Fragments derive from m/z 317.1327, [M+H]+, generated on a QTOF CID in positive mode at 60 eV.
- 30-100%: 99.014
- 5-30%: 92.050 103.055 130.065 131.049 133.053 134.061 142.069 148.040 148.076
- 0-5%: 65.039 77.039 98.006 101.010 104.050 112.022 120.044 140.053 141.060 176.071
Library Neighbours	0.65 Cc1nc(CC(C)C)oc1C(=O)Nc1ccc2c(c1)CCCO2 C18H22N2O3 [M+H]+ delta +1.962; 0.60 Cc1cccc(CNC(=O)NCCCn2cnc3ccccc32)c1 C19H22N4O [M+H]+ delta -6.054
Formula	C17H20N2O2S
Diagnostic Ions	77.039 = phenyl
Groups	amide; phenol; benzene ring; thiazole
Smiles	O=C(c1cnc(CC(C)C)s1)N1CCCc2cccc(O)c21
